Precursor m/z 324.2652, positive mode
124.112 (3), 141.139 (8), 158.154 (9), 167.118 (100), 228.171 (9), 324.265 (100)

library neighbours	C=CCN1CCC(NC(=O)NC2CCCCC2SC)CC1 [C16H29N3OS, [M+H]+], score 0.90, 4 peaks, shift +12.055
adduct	[M+H]+
candidate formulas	C18H33N3O2 (+2.0 ppm), C13H34ClN7 (+4.6 ppm), C13H31F2N7 (-9.2 ppm); 7 CHNOPSFCl formulas within 10 ppm
formula	C18H33N3O2
smiles	O=C(NCCOC1CCCCCC1)NC1CCN(C2CC2)CC1
instrument	Bruker timsTOF Pro 2
collision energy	20 eV
ccs	182.9
